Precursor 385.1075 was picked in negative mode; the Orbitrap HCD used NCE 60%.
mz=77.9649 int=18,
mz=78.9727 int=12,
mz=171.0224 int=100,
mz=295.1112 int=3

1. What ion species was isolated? [M+HCOO]-
2. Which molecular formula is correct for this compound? C15H20N2O5S
3. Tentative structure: CC1(C)CC(CCC(=O)Nc2ccc(S(N)(=O)=O)cc2)C(=O)O1
4. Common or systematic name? 3-(5,5-dimethyl-2-oxooxolan-3-yl)-N-(4-sulfamoylphenyl)propanamide
